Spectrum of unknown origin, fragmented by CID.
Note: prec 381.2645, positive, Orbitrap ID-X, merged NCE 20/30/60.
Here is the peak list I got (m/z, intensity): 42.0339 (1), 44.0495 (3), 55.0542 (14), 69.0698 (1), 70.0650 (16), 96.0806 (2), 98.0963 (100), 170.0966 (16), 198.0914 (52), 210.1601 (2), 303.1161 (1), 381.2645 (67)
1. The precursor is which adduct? [M+H]+
2. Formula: C23H32N4O
3. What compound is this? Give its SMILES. Cc1ccc(-c2cc(C(=O)N3CCN(C4CCN(C)CC4)CC3)n(C)c2)cc1
4. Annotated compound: 1-[1-METHYL-4-(4-METHYLPHENYL)-1H-PYRROLE-2-CARBONYL]-4-(1-METHYLPIPERIDIN-4-YL)PIPERAZINE
